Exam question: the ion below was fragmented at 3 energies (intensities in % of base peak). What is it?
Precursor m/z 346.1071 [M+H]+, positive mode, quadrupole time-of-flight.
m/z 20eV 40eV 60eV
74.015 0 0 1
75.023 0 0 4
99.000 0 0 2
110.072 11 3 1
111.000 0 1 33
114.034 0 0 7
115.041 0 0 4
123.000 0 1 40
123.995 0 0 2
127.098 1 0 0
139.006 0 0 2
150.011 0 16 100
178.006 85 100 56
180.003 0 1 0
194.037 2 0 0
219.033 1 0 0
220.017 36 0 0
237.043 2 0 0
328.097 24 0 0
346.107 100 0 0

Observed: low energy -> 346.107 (C16H17ClN5O2+) base peak; high energy -> 150.011 (C8H5ClN+) base peak.
Fragments	328.097 C16H15ClN5O+; 220.017 C11H7ClNO2+; 178.006 C9H5ClNO+; 150.011 C8H5ClN+; 111.000 C6H4Cl+; 110.072 C5H8N3+
Formula	C16H16ClN5O2
Smiles	c1(CC)nc(CNC(=O)c2c(-c3ccccc3Cl)noc2C)n[nH]1
